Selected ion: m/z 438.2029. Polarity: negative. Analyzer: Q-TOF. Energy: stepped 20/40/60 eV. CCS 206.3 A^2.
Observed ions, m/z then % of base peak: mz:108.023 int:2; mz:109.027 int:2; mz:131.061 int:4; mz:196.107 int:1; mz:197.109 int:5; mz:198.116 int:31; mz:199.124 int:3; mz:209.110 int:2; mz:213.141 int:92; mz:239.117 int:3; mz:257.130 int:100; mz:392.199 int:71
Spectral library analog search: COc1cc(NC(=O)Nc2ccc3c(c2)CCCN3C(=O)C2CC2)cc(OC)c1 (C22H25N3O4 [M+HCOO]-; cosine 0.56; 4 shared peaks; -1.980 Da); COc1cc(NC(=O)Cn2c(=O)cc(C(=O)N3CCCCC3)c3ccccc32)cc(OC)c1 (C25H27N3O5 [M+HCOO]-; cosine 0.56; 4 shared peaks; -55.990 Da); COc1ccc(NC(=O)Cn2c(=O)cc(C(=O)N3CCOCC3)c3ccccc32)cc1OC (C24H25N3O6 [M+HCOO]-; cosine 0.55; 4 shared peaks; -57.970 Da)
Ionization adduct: [M+HCOO]-
What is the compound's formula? C23H27N3O3
Which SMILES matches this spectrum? O=C(Cn1c(C2CCCCC2)nc2ccccc21)N1CCOCC1c1ccco1
Structure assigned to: 2-(2-cyclohexyl-1H-1,3-benzodiazol-1-yl)-1-[3-(furan-2-yl)morpholin-4-yl]ethan-1-one
